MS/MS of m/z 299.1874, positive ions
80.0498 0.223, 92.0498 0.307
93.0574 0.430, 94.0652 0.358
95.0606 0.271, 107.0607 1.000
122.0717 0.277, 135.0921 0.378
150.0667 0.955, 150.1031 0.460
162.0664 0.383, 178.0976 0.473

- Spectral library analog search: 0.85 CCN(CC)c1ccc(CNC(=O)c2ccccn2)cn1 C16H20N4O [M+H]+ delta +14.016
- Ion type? [M+H]+
- Candidate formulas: C14H23FN4O2 (-1.3 ppm), C17H22N4O (+2.6 ppm), C16H27ClN2O (-3.6 ppm); 17 CHNOPSFCl formulas within 10 ppm
- Formula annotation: C17H22N4O
- Tentative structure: CCN(CC)c1ccc(CNC(=O)c2cccc(C)n2)cn1
- Instrument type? Bruker timsTOF Pro 2
- Which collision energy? 60 eV
- Collision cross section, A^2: 181.5
